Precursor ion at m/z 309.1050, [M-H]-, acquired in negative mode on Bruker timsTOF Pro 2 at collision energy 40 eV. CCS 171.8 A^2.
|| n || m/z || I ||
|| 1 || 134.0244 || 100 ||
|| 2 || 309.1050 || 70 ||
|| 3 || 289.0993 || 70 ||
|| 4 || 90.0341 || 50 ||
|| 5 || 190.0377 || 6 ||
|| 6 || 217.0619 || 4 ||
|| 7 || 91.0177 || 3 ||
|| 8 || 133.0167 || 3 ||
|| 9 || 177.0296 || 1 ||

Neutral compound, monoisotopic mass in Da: 310.1129
Formulas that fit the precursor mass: C15H16F2N2O3 (-2.0 ppm), C13H16ClFN6 (+4.4 ppm), C13H15F5N2O (+5.9 ppm), C11H12F2N8O (+6.7 ppm); 44 CHNOPSFCl formulas within 10 ppm
Formula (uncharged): C15H16F2N2O3
Major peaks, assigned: 289.0993 C15H14FN2O3-, 134.0244 C7H4NO2-, 90.0341 C6H4N-
Annotated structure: O=C(NCC1CCC(F)(F)CC1)c1cccc2oc(=O)[nH]c12
